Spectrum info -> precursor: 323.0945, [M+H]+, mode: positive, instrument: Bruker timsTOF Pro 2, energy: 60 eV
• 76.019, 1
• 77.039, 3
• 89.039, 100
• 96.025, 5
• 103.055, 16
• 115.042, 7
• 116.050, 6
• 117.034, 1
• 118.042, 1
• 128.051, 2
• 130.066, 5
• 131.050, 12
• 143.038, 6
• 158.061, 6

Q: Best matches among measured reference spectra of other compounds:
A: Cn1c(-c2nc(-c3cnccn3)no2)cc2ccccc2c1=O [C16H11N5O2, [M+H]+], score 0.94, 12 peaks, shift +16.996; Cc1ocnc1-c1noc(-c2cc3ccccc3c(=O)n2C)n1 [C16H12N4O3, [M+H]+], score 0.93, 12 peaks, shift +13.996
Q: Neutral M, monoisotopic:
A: 322.0866
Q: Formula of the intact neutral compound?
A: C17H11FN4O2
Q: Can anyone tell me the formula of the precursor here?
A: C17H12FN4O2+
Q: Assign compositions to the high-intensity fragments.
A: 116.050 C8H6N+, 96.025 C5H3FN+
Q: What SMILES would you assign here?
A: n1c(-c2ccc(F)cn2)noc1-c1cc2ccccc2c(=O)n1C
